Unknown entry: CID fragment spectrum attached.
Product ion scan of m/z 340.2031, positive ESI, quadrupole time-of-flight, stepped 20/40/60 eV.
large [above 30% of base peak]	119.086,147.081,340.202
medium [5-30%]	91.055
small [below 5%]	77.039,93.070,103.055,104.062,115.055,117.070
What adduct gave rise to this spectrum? [M+H]+. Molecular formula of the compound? C20H25N3O2. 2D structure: Cc1cc(C)c(C(=O)NCc2cccc(N3CCOCC3)n2)c(C)c1.
